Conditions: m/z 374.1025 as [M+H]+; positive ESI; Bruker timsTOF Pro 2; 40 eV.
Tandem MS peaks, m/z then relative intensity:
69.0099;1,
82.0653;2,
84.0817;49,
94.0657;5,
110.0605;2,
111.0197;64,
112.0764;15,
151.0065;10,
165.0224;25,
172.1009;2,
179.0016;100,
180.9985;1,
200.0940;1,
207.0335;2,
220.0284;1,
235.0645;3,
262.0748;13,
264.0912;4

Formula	C17H16ClN5O3
Smiles	C1(c2nc(-c3ccc(Cl)cc3)no2)CCCN(C(=O)Nc2ccon2)C1
